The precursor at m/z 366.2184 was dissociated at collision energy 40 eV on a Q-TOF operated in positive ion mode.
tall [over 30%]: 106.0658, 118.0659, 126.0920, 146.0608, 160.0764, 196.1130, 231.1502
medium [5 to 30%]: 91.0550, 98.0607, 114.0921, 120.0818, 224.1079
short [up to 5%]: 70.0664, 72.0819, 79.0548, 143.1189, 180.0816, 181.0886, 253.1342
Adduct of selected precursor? [M+H]+. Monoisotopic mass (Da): 365.2103. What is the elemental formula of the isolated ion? C22H28N3O2+. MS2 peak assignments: 231.1502 C14H19N2O+, 146.0608 C9H8NO+, 126.0920 C7H12NO+. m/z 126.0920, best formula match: C7H12NO+. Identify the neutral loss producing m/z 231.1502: C8H9NO. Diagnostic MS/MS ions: 91.0550 = benzyl/tropylium. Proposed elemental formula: C22H27N3O2. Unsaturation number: 11. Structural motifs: amide, secondary amine, benzene ring, pyrrolidine. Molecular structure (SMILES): Cc1ccc(NC(=O)C(NCCC(=O)N2CCCC2)c2ccccc2)cc1.
